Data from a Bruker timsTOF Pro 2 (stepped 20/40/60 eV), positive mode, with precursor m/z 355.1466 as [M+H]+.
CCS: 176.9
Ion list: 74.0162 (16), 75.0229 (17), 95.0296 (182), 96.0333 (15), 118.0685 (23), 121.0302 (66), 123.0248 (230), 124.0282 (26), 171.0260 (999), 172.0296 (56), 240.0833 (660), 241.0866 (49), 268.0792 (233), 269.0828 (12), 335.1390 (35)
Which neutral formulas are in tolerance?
C8H22F3N6O4P (+0.3 ppm), C17H20F2N2O4 (+0.6 ppm), C21H23O3P (+2.4 ppm), C12H21ClF2N6O2 (+3.0 ppm); 77 CHNOPSFCl formulas within 10 ppm
Neutral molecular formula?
C17H20F2N2O4
Double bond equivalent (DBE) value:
8
What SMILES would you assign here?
O=C(C1CCCN1C(=O)c1ccccc1OC(F)F)N1CC(CO)C1
Give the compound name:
(1-{1-[2-(difluoromethoxy)benzoyl]pyrrolidine-2-carbonyl}azetidin-3-yl)methanol
